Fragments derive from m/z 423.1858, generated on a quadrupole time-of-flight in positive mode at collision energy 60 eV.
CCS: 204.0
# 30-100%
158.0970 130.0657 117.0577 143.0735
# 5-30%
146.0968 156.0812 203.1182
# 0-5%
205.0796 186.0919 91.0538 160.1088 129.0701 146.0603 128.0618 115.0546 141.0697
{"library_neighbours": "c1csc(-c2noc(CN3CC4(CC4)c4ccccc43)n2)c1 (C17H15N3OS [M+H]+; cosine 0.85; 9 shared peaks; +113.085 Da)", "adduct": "[M+H]+", "formula": "C23H26N4O2S", "groups": "amide; aniline nitrogen; nitrile; benzene ring; thiophene", "smiles": "CC1CC(C(N)=O)c2ccccc2N1CC(=O)Nc1sc2c(c1C#N)CCCCC2"}
